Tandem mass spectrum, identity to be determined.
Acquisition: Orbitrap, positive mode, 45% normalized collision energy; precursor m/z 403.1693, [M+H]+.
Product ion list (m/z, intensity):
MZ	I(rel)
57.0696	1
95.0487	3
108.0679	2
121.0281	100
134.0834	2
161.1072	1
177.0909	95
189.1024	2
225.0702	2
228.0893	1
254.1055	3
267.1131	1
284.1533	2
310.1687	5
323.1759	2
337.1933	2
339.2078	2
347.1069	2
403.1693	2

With [M+H]+ as the ion type, we get M = 403.1693 - 1.0073 = 402.1620.
Formula: C21H26N2O4S, +1.7 ppm, RDBE 10 (one of 66 candidates at 5 ppm).
Main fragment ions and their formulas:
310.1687 C19H22N2O2+, loss of C2H5O2S
177.0909 C11H13O2+, loss of C10H14N2O2S
121.0281 C7H5O2+, loss of C14H22N2O2S
95.0487 C6H7O+, loss of C15H20N2O3S
Substructures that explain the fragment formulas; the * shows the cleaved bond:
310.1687 *CCN(*)c1ccc(NC(=O)c2ccc(OCCCC)cc2)cc1
177.0909 *C(=O)c1ccc(OCCCC)cc1
121.0281 *Oc1ccc(C(*)=O)cc1
95.0487 *Oc1ccc(*)cc1
Assigned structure CCCCOc1ccc(C(=O)Nc2ccc(N3CCCCS3(=O)=O)cc2)cc1; molecular formula C21H26N2O4S.
